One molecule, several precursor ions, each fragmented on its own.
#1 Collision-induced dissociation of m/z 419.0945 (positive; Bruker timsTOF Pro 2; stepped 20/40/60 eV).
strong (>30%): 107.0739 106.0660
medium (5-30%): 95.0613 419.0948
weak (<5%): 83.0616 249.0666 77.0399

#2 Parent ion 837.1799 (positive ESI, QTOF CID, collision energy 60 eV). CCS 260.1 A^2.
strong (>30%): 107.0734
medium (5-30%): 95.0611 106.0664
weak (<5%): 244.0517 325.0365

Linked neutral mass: 418.0872 from 419.0945 as [M+H]+; 418.0863 from 837.1799 as [2M+H]+
Give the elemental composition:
C19H19ClN4O3S
Fragment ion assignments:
from the [2M+H]+ precursor, 107.0734 C7H9N+; 106.0664 C7H8N+; 95.0611 C5H7N2+
Structure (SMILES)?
Cc1n[nH]cc1CNC(=O)c1cc(S(=O)(=O)N(C)c2ccccc2)ccc1Cl
